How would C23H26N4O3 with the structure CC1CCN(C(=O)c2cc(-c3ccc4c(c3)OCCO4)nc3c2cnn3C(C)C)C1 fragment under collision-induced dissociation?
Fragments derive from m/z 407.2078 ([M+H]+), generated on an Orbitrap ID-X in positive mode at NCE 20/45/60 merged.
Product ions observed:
[407.207 : 100 (C23H27N4O3+), 365.161 : 100 (C20H21N4O3+), 254.092 : 40 (C14H12N3O2+), 252.077 : 24 (C14H10N3O2+), 309.135 : 18 (C17H17N4O2+), 198.066 : 14 (C11H8N3O+), 224.045 : 9, 226.086 : 7, 294.124 : 7 (C17H16N3O2+), 84.080 : 7 (C5H10N+), 210.055 : 6, 280.072 : 6 (C15H10N3O3+)]
